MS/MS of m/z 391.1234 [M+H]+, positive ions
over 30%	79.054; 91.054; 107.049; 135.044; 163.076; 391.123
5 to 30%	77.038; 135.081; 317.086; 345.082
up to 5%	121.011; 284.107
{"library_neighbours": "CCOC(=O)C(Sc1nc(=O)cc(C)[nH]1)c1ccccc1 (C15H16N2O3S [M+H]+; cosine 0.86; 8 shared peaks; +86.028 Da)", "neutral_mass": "390.1150", "candidate_formulas": "C21H18N4O2S (+2.8 ppm), C9H19F5N4O7 (-3.2 ppm), C19H28Cl2O2S (-6.6 ppm); 156 CHNOPSFCl formulas within 10 ppm", "formula": "C21H18N4O2S", "smiles": "CCOC(=O)C(Sc1ncnc2c1cnn2-c1ccccc1)c1ccccc1", "instrument": "Bruker timsTOF Pro 2", "collision_energy": "stepped 20/40/60 eV", "ccs": "191.7"}
